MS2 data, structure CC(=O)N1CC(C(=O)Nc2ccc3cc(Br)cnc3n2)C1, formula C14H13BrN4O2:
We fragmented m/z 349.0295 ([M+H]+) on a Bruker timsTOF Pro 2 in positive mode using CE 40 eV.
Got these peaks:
84.045, 4 / 206.956, 7 / 223.982, 28 / 235.982, 100 /
261.998, 20 / 277.992, 3 / 289.993, 68
Ion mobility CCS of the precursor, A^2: 169.0
